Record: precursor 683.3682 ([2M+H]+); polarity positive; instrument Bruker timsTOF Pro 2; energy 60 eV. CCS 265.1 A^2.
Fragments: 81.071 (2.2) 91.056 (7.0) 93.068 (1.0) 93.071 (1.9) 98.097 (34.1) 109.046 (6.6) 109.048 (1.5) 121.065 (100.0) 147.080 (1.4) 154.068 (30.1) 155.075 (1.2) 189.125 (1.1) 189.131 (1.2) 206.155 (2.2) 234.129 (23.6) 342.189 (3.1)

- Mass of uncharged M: 341.1791
- What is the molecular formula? C21H24FNO2
- Best-matching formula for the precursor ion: C42H49F2N2O4+
- Proper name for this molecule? 2-(4-fluorophenyl)-N-{[1-(2-methoxyphenyl)cyclopentyl]methyl}acetamide
- Which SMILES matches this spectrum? c1cc(CC(=O)NCC2(c3ccccc3OC)CCCC2)ccc1F
